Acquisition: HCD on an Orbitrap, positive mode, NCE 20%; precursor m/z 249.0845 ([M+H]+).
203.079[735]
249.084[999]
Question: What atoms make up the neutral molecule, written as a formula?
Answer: C10H11F3N2O2
Question: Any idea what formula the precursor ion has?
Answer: C10H12F3N2O2+
Question: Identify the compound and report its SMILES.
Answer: C(C(=O)O)n1nc(C(F)(F)F)c2c1CCCC2
